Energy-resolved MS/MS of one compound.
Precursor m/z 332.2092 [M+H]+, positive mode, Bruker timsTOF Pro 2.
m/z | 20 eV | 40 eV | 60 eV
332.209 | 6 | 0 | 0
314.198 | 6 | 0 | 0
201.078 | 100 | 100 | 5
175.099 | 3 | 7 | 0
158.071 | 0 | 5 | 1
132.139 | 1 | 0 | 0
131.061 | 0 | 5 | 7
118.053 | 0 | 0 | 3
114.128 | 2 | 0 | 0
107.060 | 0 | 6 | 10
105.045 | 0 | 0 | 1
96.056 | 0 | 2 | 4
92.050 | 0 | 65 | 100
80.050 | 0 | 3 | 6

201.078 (C10H9N4O+) is most intense at low collision energy but is overtaken by 92.050 (C6H6N+) at high collision energy.
Provide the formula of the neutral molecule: C17H25N5O2
Top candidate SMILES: CCC(C)C(C)(O)CNC(=O)Nc1ccnn1Cc1ccccn1
Which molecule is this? 3-(2-hydroxy-2,3-dimethylpentyl)-1-{1-[(pyridin-2-yl)methyl]-1H-pyrazol-5-yl}urea
